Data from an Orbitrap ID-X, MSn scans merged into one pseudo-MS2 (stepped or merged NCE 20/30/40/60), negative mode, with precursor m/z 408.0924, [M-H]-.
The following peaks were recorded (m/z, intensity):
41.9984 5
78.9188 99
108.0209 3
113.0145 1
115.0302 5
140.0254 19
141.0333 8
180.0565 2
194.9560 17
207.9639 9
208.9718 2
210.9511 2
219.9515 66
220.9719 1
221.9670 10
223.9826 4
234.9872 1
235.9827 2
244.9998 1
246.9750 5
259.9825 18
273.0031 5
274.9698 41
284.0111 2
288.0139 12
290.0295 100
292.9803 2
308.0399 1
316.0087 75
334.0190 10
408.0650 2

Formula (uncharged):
C18H24BrN3O3
Annotation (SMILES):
CC(C)(C)OC(=O)N1C2CCC(C2)C1C(=O)Nc1ccc(Br)cc1N
